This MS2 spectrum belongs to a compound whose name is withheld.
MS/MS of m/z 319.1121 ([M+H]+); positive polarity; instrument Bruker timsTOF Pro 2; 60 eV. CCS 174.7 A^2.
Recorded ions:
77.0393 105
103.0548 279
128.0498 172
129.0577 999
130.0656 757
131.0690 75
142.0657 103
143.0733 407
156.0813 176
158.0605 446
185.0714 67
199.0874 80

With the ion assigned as [M+H]+, the free molecule has mass 319.1121 - 1.0073 = 318.1048.
Of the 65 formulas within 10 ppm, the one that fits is C16H18N2O3S (+3.2 ppm, RDBE 9).
Major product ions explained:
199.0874 C12H11N2O+, loss of C4H8O2S
185.0714 C11H9N2O+, loss of C5H10O2S
158.0605 C10H8NO+, loss of C6H11NO2S
130.0656 C9H8N+, loss of C7H11NO3S
129.0577 C9H7N+, loss of C7H12NO3S
128.0498 C9H6N+, loss of C7H13NO3S
77.0393 C6H5+, loss of C10H14N2O3S; phenyl
Suggested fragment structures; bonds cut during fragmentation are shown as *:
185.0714 *CN(*)C(=O)c1cccc2cnccc12
158.0605 *C(=O)c1cccc2cnccc12
130.0656 *c1cccc2cnccc12
129.0577 *c1cccc2cnccc12
Solution: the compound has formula C16H18N2O3S and SMILES CC1CCS(=O)(=O)CCN1C(=O)c1cccc2cnccc12.
